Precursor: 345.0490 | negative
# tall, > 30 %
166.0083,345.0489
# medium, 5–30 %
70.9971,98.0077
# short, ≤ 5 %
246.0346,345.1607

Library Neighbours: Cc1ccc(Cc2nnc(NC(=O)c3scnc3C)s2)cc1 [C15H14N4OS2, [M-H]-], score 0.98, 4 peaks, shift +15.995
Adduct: [M-H]-
Neutral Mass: 346.0558
Formula: C15H14N4O2S2
Smiles: COc1cccc(Cc2nnc(NC(=O)c3scnc3C)s2)c1
Instrument: Bruker timsTOF Pro 2
Collision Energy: stepped 20/40/60 eV
Ccs: 186.2
